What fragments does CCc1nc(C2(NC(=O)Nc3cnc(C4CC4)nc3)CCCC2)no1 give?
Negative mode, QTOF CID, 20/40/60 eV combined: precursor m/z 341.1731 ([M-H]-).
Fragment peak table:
97.0409	67	C4H5N2O-
105.0451	3	C6H5N2-
107.0616	6	C6H7N2-
119.0604	7	C7H7N2-
134.0711	25	C7H8N3-
158.0718	6	C9H8N3-
159.0633	3
187.0987	4	C10H11N4-
205.1096	7	C10H13N4O-
225.1150	3	C13H13N4-
242.1415	35
265.1359	4
278.1389	10
280.1553	100
298.1669	72
341.1733	93	C17H21N6O2-
Ion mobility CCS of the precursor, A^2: 190.2
